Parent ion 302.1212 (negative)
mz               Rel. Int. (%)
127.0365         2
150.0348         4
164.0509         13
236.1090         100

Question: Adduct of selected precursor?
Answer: [M+HCOO]-
Question: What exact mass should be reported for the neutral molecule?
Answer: 257.1227
Question: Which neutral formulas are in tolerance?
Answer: C13H17F2NO2 (+1.0 ppm), C7H19N3O7 (+2.7 ppm), C8H20FN3O3S (+8.0 ppm); 13 CHNOPSFCl formulas within 10 ppm
Question: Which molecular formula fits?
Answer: C13H17F2NO2
Question: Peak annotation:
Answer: 236.1090 C13H15FNO2-
Question: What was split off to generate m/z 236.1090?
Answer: CH3FO2
Question: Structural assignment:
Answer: CC(C)C(O)CNC(=O)Cc1ccc(F)cc1F
Question: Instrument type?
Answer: Bruker timsTOF Pro 2
Question: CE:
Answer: 20 eV
Question: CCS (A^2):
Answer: 167.2
